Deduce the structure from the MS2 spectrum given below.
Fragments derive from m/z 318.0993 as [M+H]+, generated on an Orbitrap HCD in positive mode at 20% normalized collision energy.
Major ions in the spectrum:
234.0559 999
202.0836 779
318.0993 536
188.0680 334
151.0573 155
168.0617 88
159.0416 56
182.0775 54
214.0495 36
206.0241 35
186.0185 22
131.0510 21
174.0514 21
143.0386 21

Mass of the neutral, [M+H]+ basis: 318.0993 - 1.0073 = 317.0920 Da
Tolerance 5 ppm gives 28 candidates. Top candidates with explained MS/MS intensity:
C12H14F3N5S -0.6 ppm, 99%
C13H19NO6S -4.1 ppm, 88%
C9H15F4N5OS -4.2 ppm, 95%
Most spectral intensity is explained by C12H14F3N5S; it sits at -0.6 ppm with RDBE 7.
Candidate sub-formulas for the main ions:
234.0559 C10H11F3NS+, loss of C2H4N4
202.0836 C10H11F3N+, loss of C2H4N4S
188.0680 C9H9F3N+, loss of C3H6N4S
168.0617 C9H8F2N+, loss of C3H7FN4S
151.0573 C9H11S+, loss of C3H4F3N5
Fragments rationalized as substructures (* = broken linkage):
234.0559 *SCCNCc1ccccc1C(F)(F)F
202.0836 *CCNCc1ccccc1C(F)(F)F
188.0680 *CNCc1ccccc1C(F)(F)F
The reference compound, Cn1nnnc1SCCNCc1ccccc1C(F)(F)F, has the formula C12H14F3N5S.
